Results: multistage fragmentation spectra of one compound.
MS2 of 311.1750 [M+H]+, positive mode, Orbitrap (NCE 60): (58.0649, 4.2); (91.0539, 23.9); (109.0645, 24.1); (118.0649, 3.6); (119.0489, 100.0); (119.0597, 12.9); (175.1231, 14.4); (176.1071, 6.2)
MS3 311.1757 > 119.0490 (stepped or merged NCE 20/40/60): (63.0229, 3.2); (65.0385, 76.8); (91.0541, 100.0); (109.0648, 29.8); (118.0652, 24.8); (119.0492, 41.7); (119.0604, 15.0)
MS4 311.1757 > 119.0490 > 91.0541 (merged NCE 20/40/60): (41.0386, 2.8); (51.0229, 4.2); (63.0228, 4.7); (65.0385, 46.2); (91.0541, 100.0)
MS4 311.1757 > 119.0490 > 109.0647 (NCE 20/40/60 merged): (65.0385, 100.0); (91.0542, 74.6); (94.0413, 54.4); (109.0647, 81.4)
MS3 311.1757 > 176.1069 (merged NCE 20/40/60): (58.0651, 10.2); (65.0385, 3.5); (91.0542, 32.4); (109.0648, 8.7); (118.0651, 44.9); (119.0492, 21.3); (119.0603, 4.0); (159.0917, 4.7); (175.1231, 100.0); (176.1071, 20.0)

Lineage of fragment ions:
C19H23N2O2+ -(C11H16N2O)-> C8H7O+ -(CO)-> C7H7+
C19H23N2O2+ -(C8H9NO)-> C11H14NO+
Question: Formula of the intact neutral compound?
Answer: C19H22N2O2
Question: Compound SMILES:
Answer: Cc1cccc(C(=O)NCC(C)NC(=O)c2cccc(C)c2)c1
Question: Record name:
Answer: 3-methyl-N-{1-methyl-2-[(3-methylbenzoyl)amino]ethyl}benzamide
